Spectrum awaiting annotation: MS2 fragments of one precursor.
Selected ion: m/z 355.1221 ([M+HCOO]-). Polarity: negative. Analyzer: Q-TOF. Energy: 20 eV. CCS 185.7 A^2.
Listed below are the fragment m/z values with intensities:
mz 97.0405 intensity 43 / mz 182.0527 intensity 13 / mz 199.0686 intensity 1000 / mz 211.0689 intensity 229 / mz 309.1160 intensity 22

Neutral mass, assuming [M+HCOO]-: 355.1221 - 44.9982 = 310.1239 Da.
39 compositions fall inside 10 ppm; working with C14H16F2N4O2 (-0.8 ppm; RDBE 8).
Which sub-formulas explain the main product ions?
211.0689 C10H9F2N2O-, loss of C5H8N2O3
199.0686 C9H9F2N2O-, loss of C6H8N2O3
97.0405 C4H5N2O-, loss of C11H12F2N2O3
Structure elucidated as Cc1noc(CCNC(=O)NC(C)c2ccc(F)c(F)c2)n1; its formula is C14H16F2N4O2.
